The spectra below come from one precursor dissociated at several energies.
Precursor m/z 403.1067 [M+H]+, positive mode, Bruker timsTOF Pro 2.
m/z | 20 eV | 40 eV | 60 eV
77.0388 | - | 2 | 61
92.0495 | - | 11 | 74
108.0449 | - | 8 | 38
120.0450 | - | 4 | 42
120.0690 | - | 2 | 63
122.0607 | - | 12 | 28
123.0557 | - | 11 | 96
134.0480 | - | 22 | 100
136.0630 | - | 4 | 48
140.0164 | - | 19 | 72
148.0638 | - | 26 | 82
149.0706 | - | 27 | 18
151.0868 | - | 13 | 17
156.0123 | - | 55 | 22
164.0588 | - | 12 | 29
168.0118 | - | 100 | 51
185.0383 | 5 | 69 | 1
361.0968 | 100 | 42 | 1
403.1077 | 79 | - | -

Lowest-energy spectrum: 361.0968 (C16H17N4O4S+) on top. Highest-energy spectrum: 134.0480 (C7H6N2O+) on top.
Fragments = 361.0968 C16H17N4O4S+, 168.0118 C7H6NO2S+, 164.0588 C8H8N2O2+, 156.0123 C6H6NO2S+, 151.0868 C8H11N2O+, 149.0706 C8H9N2O+, 148.0638 C8H8N2O+, 140.0164 C6H6NOS+
Formula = C18H18N4O5S
Smiles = COc1ccc(NC(C)=O)cc1NC(=O)CN1C=Nc2ccccc2S1(=O)=O
